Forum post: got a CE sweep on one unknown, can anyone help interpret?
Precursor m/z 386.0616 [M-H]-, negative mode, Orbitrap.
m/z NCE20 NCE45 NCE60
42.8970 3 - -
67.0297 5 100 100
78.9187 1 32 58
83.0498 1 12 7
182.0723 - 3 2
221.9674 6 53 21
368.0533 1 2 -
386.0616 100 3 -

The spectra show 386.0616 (C17H17BrN5O-) as the strongest signal at low energy, with 67.0297 (C3H3N2-) taking its place at high energy.
fragments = 221.9674 C8H5BrN3-, 83.0498 C5H7O-, 78.9187 Br-, 67.0297 C3H3N2-
formula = C17H18BrN5O
name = rac-(1R,2R)-2-[(5-bromo-2,7-naphthyridin-1-yl)amino]-4-[(1H-imidazol-1-yl)methyl]cyclopentan-1-ol
smiles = c1cncn1CC1CC(O)C(Nc2nccc3c(Br)cncc23)C1
